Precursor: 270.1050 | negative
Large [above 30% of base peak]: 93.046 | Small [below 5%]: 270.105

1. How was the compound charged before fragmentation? [M-H]-
2. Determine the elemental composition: C15H14FN3O
3. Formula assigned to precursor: C15H13FN3O-
4. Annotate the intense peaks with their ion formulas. 93.046 C5H5N2-
5. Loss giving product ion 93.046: C10H8FNO
6. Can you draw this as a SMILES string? N(C(=O)Nc1cccnc1)C1(c2cccc(F)c2)CC1
7. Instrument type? Bruker timsTOF Pro 2
8. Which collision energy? stepped 20/40/60 eV
9. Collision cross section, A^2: 165.1
